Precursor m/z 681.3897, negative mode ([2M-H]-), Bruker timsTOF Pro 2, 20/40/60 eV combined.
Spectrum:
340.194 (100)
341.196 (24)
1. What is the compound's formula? C21H27NO3
2. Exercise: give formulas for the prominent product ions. 340.194 C21H26NO3-
